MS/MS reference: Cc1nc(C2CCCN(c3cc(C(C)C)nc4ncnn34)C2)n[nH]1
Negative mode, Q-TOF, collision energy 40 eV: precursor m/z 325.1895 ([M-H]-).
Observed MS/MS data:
>30%	176.0943 [C8H10N5-]
5-30%	83.0369	136.0871 [C7H10N3-]	149.0832 [C7H9N4-]	325.1879 [C16H21N8-]
<5%	95.0505 [C4H5N3-]	134.0738 [C7H8N3-]	161.0823 [C8H9N4-]
Collision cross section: 180.2
